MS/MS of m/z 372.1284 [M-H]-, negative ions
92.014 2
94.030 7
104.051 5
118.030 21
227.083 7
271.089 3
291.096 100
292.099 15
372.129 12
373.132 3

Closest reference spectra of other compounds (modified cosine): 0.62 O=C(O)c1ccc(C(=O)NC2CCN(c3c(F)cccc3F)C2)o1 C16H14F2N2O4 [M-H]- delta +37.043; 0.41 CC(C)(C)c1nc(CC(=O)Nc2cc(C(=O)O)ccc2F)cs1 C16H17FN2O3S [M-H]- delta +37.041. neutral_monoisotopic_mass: 373.1350. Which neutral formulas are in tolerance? C21H19N5S (-1.2 ppm), C18H17F2N5O2 (+1.7 ppm), C10H25Cl2N9S (+7.0 ppm), C18H22F3NO2S (+9.0 ppm), C14H28FNO5S2 (-9.7 ppm); 87 CHNOPSFCl formulas within 10 ppm. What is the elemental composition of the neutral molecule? C18H17F2N5O2. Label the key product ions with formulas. 291.096 C15H13F2N2O2-, 227.083 C13H11N2O2-, 118.030 C7H4NO-, 104.051 C7H6N-, 94.030 C5H4NO-. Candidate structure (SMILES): c1(C(=O)N(Cc2ccccc2)Cc2c[nH]nn2)cccc(OCC(F)F)n1. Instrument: Bruker timsTOF Pro 2. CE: stepped 20/40/60 eV. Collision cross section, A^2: 188.8.
